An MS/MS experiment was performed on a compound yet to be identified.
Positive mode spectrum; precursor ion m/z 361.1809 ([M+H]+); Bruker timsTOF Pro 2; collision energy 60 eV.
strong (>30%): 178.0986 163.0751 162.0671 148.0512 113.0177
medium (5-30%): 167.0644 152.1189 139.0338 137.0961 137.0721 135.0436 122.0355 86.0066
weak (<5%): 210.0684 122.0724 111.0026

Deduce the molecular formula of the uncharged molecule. C17H24N6OS
In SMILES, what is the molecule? CC(C)(C)c1ncc(NC(=O)NC2CCN(c3nccs3)CC2)cn1
